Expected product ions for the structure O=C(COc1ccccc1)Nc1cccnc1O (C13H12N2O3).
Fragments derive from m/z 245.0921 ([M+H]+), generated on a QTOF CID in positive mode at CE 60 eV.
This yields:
strong (>30%): 77.0388
medium (5-30%): 67.0420 78.0340 93.0449 95.0606
weak (<5%): 79.0543
